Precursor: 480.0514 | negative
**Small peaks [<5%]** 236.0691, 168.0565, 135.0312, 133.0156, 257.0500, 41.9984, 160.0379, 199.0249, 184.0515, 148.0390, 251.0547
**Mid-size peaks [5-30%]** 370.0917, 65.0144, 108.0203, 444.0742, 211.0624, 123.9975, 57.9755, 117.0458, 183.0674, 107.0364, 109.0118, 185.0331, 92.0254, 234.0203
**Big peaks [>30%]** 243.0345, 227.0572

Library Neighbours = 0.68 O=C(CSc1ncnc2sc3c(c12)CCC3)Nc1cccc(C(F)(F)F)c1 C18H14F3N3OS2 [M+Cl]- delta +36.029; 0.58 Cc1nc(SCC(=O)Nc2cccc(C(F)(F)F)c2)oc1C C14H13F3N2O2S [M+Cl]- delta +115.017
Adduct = [M+Cl]-
Neutral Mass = 445.0820
Candidate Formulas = C20H14F3N5O2S (-0.1 ppm), C13H14F2N9O5P (-0.8 ppm), C14H21F6NO4S2 (+0.9 ppm), C12H24ClF3N3O5PS (+1.1 ppm), C23H13F2N5OS (+2.5 ppm); 152 CHNOPSFCl formulas within 5 ppm
Formula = C20H14F3N5O2S
Diagnostic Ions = 41.9984 = cyanate
Smiles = O=C(CSc1nc2[nH]ncc2c(=O)n1-c1ccccc1)Nc1cccc(C(F)(F)F)c1
Instrument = Orbitrap ID-X, MSn scans merged into one pseudo-MS2
Collision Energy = NCE 15/20/40/60 merged
